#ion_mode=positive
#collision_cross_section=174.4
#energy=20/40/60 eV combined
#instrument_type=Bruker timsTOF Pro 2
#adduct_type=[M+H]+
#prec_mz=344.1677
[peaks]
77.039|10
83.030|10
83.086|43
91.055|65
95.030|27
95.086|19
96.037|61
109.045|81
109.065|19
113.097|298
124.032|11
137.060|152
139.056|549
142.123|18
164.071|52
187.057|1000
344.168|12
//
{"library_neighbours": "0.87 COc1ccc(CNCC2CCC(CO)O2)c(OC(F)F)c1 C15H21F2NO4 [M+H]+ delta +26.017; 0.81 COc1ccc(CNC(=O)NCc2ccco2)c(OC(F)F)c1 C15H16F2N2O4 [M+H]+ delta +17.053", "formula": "C17H23F2NO4", "precursor_ion": "C17H24F2NO4+", "fragments": "187.057 C9H9F2O2+, 139.056 C8H8FO+, 113.097 C7H13O+, 109.045 C7H6F+, 91.055 C7H7+, 83.086 C6H11+", "name": "(2R,3R)-N-{[2-(difluoromethoxy)-4-methoxyphenyl]methyl}-3-(propan-2-yl)oxolane-2-carboxamide", "smiles": "COc1ccc(CNC(=O)C2OCCC2C(C)C)c(OC(F)F)c1"}
